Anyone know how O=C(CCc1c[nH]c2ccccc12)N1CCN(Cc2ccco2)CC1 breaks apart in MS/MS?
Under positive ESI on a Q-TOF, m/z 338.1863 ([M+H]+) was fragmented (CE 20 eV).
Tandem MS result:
81.0340 | 48 C5H5O+
85.0766 | 6 C4H9N2+
87.0923 | 45 C4H11N2+
144.0813 | 9 C10H10N+
167.1182 | 12 C9H15N2O+
184.0761 | 27 C12H10NO+
186.0919 | 6 C12H12NO+
210.0917 | 100 C14H12NO+
252.1023 | 11
256.1450 | 4 C15H18N3O+
270.1606 | 24 C16H20N3O+
338.1871 | 87 C20H24N3O2+
CCS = 175.4
